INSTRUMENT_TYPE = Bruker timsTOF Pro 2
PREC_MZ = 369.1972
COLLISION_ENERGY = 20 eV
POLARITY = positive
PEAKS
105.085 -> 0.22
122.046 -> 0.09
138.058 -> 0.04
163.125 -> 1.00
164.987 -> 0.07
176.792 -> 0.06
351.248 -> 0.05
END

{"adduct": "[M+H]+", "formula": "C22H25FN2O2", "name": "2-(2-fluorophenyl)-N-[1-(4-methylbenzoyl)piperidin-4-yl]propanamide", "smiles": "Cc1ccc(C(=O)N2CCC(NC(=O)C(C)c3ccccc3F)CC2)cc1"}
